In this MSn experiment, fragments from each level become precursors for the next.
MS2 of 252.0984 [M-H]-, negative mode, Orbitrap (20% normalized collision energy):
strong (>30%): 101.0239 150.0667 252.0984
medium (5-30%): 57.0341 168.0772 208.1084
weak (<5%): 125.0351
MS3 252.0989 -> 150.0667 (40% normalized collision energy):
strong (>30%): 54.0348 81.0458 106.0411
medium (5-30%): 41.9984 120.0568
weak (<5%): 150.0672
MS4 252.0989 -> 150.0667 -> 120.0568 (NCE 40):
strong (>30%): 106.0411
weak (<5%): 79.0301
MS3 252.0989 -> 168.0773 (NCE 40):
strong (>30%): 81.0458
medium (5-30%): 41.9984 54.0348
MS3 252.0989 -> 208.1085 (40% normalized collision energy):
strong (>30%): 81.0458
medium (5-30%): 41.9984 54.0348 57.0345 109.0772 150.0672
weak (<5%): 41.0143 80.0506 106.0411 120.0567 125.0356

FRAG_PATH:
C11H14N3O4- -(C4H6O3)-> C7H8N3O- -(CH2O)-> C6H6N3-
C11H14N3O4- -(C4H4O2)-> C7H10N3O2-
C11H14N3O4- -(CO2)-> C10H14N3O2-
{"formula": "C11H15N3O4", "smiles": "c1(C)cn[nH]c1C(=O)N1CCOCC1CC(=O)O"}
